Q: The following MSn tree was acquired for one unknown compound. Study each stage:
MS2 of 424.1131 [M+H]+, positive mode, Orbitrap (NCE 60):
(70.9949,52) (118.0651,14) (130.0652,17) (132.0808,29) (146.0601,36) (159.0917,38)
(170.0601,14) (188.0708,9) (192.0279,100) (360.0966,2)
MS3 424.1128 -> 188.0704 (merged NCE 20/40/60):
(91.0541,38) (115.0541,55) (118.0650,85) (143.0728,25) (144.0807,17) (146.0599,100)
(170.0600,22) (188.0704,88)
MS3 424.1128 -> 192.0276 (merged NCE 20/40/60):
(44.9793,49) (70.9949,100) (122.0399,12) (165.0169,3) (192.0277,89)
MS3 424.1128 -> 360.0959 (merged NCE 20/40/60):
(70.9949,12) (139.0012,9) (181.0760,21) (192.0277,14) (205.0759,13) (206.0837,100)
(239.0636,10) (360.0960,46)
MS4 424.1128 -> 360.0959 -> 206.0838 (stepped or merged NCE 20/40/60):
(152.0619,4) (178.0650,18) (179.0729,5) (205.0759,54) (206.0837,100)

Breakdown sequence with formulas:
C22H19FN3O3S+ -(C11H9FN2OS)-> C11H10NO2+
C22H19FN3O3S+ -(C12H12N2O3)-> C10H7FNS+
C22H19FN3O3S+ -(CH4O3)-> C21H15FN3S+
formula	C22H18FN3O3S
smiles	O=C(Cc1csc(-c2ccc(F)cc2)n1)NC(Cc1c[nH]c2ccccc12)C(=O)O
